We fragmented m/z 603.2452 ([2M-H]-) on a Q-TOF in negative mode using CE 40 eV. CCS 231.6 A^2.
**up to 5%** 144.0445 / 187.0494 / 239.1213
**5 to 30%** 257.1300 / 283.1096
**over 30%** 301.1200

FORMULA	C16H18N2O4
FRAGMENTS	301.1200 C16H17N2O4-; 283.1096 C16H15N2O3-; 257.1300 C15H17N2O2-
SMILES	CC(C)(CCC(=O)O)NC(=O)c1cc2ccccc2c(=O)[nH]1
